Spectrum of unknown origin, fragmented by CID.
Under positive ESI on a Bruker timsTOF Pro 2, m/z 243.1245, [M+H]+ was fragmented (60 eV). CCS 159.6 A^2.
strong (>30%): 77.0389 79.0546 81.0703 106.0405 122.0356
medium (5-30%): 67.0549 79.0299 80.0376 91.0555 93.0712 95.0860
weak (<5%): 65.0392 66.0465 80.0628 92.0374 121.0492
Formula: C13H14N4O
Groups: pyrimidine
Smiles: c1cc(-c2noc(CC3CCC4CC34)n2)ncn1
